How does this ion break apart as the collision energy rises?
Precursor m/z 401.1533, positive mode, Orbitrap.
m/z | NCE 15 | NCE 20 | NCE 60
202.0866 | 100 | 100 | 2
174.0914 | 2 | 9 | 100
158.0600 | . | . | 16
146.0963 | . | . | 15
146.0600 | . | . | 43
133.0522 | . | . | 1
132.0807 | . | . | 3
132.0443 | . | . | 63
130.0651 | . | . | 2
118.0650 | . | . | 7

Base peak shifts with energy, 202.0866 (C12H12NO2+) first, then 174.0914 (C11H12NO+) at the top of the ramp.
Adduct: [M+H]+
Fragments: 202.0866 C12H12NO2+, 174.0914 C11H12NO+, 158.0600 C10H8NO+, 146.0963 C10H12N+, 146.0600 C9H8NO+, 132.0443 C8H6NO+
Formula: C21H24N2O4S
Smiles: CC(C)c1cccc(S(=O)(=O)NC(=O)CCC2Cc3ccccc3NC2=O)c1
